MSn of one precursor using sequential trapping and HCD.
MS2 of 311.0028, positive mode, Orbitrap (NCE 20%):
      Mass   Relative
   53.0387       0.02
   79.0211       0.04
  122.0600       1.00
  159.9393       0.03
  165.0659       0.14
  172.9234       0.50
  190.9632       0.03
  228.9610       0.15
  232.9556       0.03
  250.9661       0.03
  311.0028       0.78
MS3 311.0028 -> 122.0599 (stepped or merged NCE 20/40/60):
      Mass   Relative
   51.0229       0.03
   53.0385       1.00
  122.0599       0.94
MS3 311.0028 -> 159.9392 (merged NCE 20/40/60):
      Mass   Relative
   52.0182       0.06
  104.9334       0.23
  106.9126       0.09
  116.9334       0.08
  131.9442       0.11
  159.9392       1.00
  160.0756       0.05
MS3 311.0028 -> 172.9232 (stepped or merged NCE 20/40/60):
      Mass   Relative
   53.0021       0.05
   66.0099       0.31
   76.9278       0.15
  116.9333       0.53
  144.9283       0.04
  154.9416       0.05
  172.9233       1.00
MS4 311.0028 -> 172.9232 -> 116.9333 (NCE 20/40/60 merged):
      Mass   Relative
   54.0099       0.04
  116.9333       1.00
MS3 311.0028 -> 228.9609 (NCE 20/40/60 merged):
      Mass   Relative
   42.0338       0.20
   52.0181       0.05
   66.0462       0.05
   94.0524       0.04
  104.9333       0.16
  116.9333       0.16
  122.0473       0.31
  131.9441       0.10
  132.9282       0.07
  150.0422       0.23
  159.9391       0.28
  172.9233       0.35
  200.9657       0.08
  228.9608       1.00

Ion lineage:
C12H12BrN2O3+ -(C5H4BrNO2)-> C7H8NO+
C12H12BrN2O3+ -(C8H9NO2)-> C4H3BrNO+
C12H12BrN2O3+ -(C7H10N2O)-> C5H2BrO2+ -(C2O2)-> C3H2Br+
C12H12BrN2O3+ -(C5H6O)-> C7H6BrN2O2+
Adduct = [M+H]+
Formula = C12H11BrN2O3
Smiles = CC(=NNC(=O)c1ccc(Br)o1)c1ccc(C)o1
Name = 5-bromo-N'-[(1E)-1-(5-methylfuran-2-yl)ethylidene]furan-2-carbohydrazide
